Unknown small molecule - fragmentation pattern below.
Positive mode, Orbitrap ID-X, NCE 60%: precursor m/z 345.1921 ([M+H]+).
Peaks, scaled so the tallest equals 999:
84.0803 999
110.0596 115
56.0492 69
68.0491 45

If [M+H]+ is correct, the neutral compound is 345.1921 - 1.0073 = 344.1848 Da.
Considering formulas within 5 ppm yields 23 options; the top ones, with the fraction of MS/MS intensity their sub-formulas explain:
C18H24N4O3 0.0 ppm, 100%
C11H24N10OS -2.0 ppm, 100%
C13H25ClN8O +2.4 ppm, 100%
C12H25N8O2P +2.9 ppm, 100%
Result: C18H24N4O3 (0.0 ppm, RDBE 9). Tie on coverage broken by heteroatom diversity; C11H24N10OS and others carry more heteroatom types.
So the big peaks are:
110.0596 C6H8NO+, loss of C12H17N3O2
84.0803 C5H10N+, loss of C13H15N3O3; tetrahydropyridinium (piperidine type)
68.0491 C4H6N+, loss of C14H19N3O3
56.0492 C3H6N+, loss of C15H19N3O3
Annotated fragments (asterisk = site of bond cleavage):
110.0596 *Cc1c(C)noc1C
84.0803 *C1CCCN(*)C1
This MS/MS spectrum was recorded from Cc1ccc(OC2CCCN(C(=O)CCc3c(C)noc3C)C2)nn1, which has the formula C18H24N4O3.
